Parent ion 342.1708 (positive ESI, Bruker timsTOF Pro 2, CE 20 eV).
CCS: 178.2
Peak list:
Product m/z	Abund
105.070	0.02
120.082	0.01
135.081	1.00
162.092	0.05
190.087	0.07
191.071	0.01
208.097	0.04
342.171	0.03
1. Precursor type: [M+H]+
2. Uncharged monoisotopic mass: 341.1627
3. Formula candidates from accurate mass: C20H23NO4 (+2.4 ppm), C10H21F6N5O (-4.4 ppm), C10H22ClF2N9 (-5.7 ppm), C11H22F3N7S (+7.5 ppm); 40 CHNOPSFCl formulas within 10 ppm
4. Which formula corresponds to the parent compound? C20H23NO4
5. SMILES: COc1ccccc1C(C)NC(=O)CC(C)(C(=O)O)c1ccccc1
